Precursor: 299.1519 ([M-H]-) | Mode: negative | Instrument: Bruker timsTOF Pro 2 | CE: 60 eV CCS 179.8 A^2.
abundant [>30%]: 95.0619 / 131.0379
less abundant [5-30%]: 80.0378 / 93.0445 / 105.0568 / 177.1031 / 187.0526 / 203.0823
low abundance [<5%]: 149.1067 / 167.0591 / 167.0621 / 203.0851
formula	C16H20N4O2
groups	amide, benzene ring, pyrazole
smiles	Cc1ccc(C(=O)N(C)C)cc1NC(=O)c1cnn(C)c1C
